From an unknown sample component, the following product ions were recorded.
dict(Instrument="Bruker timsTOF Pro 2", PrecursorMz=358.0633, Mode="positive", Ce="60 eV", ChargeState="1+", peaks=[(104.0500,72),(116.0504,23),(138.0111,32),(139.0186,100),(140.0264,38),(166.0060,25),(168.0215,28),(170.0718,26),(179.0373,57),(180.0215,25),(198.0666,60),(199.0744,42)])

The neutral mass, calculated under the [M+H]+ assumption, is 358.0633 - 1.0073 = 357.0560 Da.
formula_candidates=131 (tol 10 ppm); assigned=C14H16ClN3O4S; error=+2.9 ppm; rdbe=8
Assign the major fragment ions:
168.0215 C8H7ClNO+, loss of C6H10N2O3S
166.0060 C8H5ClNO+, loss of C6H12N2O3S
140.0264 C7H7ClN+, loss of C7H10N2O4S
138.0111 C7H5ClN+, loss of C7H12N2O4S
116.0504 C8H6N+, loss of C6H11ClN2O4S
104.0500 C7H6N+, loss of C7H11ClN2O4S
Everything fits Cc1ccc(Cl)c(C(=O)O)c1NS(=O)(=O)c1cn(C(C)C)cn1, a C14H16ClN3O4S molecule.
